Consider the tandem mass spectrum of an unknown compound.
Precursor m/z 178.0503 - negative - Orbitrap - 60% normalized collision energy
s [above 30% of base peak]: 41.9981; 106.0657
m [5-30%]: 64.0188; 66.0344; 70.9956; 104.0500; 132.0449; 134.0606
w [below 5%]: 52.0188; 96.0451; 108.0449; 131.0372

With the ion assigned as [M-H]-, the free molecule has mass 178.0503 + 1.0073 = 179.0576.
Mass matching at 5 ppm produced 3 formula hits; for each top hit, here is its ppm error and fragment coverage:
C4H10ClN5O +1.1 ppm, 24%
C7H11F2NS -2.5 ppm, 66%
C9H9NO3 -3.7 ppm, 92%
The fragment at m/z 41.9981 argues against C7H11F2NS, since only C9H9NO3 gives a fit, namely CNO-.
Of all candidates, C9H9NO3 explains the product ions best (-3.7 ppm, RDBE 6).
Observed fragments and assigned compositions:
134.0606 C8H8NO-, loss of carbon dioxide (CO2)
132.0449 C8H6NO-, loss of formic acid (or H2O + CO) (CH2O2)
106.0657 C7H8N-, loss of C2O3
104.0500 C7H6N-, loss of C2H2O3
66.0344 C4H4N-, loss of C5H4O3
64.0188 C4H2N-, loss of C5H6O3
41.9981 CNO-, loss of C8H8O2; cyanate
Which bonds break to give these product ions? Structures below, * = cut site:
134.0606 *c1cc(C2CC2)[nH]c(=O)c1
132.0449 *c1cc(C2CC2)[nH]c(=O)c1
The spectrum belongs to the C9H9NO3 compound C(=O)(O)c1cc(C2CC2)[nH]c(=O)c1.
